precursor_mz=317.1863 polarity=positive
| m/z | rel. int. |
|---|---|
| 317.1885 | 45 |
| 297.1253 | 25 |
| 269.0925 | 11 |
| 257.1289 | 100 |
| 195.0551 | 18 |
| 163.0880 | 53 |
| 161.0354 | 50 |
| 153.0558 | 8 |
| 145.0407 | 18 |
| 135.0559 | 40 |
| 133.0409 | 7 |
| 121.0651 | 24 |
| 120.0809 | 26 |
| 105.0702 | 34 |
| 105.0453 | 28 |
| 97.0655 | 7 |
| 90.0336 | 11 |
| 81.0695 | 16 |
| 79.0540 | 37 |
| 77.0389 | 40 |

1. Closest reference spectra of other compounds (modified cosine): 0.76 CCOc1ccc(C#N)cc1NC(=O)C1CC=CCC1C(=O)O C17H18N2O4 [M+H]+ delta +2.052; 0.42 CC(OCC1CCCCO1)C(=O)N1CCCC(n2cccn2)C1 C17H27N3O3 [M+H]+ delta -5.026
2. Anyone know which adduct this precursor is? [M+H]+
3. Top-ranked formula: C18H24N2O3
4. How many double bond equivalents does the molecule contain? 8
5. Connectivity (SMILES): Cc1noc(C)c1CC(=O)NCc1cccc(COC(C)C)c1
6. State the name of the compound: 2-(3,5-dimethyl-1,2-oxazol-4-yl)-N-({3-[(propan-2-yloxy)methyl]phenyl}methyl)acetamide
7. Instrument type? Bruker timsTOF Pro 2
8. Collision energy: 20/40/60 eV combined
9. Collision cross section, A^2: 178.0
